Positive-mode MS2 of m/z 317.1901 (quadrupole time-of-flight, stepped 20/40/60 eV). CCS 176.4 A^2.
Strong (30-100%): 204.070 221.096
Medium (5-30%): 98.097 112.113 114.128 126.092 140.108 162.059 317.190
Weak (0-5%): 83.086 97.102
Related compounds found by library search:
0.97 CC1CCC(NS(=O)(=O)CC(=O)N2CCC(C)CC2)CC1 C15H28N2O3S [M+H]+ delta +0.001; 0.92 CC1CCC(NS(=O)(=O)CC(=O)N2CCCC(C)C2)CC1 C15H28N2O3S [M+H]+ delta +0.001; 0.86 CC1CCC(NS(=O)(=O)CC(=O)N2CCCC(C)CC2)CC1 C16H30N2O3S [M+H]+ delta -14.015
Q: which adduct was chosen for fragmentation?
[M+H]+
Monoisotopic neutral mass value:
316.1821
Formulas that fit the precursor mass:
C15H26ClFN4 (-0.6 ppm), C15H28N2O3S (+2.4 ppm), C11H27F2N4O2P (-3.6 ppm), C17H26F2O3 (-6.9 ppm); 21 CHNOPSFCl formulas within 10 ppm
Top-ranked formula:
C15H28N2O3S
Assign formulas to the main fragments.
221.096 C8H17N2O3S+, 204.070 C8H14NO3S+, 162.059 C6H12NO2S+, 140.108 C8H14NO+, 126.092 C7H12NO+, 114.128 C7H16N+, 112.113 C7H14N+, 98.097 C6H12N+
Seeing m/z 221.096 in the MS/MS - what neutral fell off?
C7H12
Give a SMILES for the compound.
CC1CCC(NS(=O)(=O)CC(=O)N2CCCCCC2)CC1
